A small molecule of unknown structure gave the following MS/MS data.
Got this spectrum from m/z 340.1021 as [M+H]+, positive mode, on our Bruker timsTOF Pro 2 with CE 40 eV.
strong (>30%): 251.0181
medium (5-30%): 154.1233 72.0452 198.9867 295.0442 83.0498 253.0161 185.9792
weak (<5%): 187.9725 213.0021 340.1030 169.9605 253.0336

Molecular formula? C15H22BrN3O
Top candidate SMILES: Cc1nc(N2CCC(CC(=O)N(C)C)CC2)ccc1Br
Annotated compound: 2-[1-(5-bromo-6-methylpyridin-2-yl)piperidin-4-yl]-N,N-dimethylacetamide
